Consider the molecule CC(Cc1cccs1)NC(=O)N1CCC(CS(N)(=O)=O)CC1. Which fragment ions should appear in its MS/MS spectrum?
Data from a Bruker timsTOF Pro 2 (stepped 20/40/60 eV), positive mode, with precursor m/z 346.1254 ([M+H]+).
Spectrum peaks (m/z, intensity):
high [30-100%] | 346.125 [C14H24N3O3S2+] 248.107 [C9H18N3O3S+] 205.065 [C7H13N2O3S+] 179.086
mid [5-30%] | 222.091 [C7H16N3O3S+] 188.038 [C7H10NO3S+] 162.059 [C6H12NO2S+] 125.043 [C7H9S+] 124.077 [C7H10NO+] 98.097 [C6H12N+] 97.011 [C5H5S+] 95.049 [C6H7O+] 82.066 [C5H8N+] 81.070 [C6H9+] 79.055 [C6H7+]
low [0-5%] | 106.066 [C7H8N+] 96.082 [C6H10N+]
